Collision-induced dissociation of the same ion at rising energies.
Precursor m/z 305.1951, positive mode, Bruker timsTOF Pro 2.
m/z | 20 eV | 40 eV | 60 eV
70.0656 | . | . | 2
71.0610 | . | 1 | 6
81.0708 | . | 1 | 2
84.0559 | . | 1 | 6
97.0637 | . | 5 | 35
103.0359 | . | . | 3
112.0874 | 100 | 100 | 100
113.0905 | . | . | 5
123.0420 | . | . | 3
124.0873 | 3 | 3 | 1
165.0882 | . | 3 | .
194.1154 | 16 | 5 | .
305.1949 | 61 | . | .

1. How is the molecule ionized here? [M+H]+
2. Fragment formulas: 194.1154 C9H15F3N+; 112.0874 C5H10N3+; 97.0637 C4H7N3+
3. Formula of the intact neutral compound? C14H23F3N4
4. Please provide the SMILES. CCc1nnc(CNC2CCCCC2CC(F)(F)F)n1C
